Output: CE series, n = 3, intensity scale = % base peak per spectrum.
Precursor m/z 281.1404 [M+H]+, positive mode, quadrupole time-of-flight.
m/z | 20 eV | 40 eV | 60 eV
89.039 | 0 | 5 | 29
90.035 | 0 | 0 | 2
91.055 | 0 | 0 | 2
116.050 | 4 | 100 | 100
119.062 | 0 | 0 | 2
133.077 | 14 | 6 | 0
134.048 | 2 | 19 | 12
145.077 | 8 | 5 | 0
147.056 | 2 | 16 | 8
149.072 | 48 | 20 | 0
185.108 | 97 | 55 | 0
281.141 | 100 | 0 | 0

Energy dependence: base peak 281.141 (C16H17N4O+) at low CE -> 116.050 (C8H6N+) at high CE.
Major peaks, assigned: 185.108 C12H13N2+; 149.072 C8H9N2O+; 147.056 C8H7N2O+; 134.048 C7H6N2O+; 133.077 C8H9N2+; 116.050 C8H6N+; 89.039 C7H5+. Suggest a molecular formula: C16H16N4O. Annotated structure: N#Cc1ccccc1CN1CCCC1c1ccc(O)nn1.
